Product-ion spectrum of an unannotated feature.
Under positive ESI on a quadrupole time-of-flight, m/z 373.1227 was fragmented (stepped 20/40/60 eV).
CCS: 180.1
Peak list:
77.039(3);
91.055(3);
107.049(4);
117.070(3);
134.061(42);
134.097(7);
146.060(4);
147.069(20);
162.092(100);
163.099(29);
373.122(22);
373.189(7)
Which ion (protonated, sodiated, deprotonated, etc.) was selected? [M+H]+. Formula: C19H20N2O4S. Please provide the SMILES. C1C(C)Oc2ccc(C)cc2N1S(=O)(=O)c1ccc2c(c1)C(=O)NCC2.
